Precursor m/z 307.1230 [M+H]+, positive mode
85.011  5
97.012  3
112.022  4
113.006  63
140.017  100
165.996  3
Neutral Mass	306.1150
Formula	C14H18N4O2S
Precursor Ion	C14H19N4O2S+
Groups	amide, thiophene
Smiles	NC(=O)c1csc(CNc2nnc(CC3CCCC3)o2)c1
Instrument	Bruker timsTOF Pro 2
Collision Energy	40 eV
Ccs	177.6
